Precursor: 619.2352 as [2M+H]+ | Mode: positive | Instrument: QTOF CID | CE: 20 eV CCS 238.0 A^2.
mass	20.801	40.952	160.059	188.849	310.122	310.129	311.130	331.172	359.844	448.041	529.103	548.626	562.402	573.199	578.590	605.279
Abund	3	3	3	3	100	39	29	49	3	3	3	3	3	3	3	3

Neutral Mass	309.1147
Formula	C14H19N3O3S
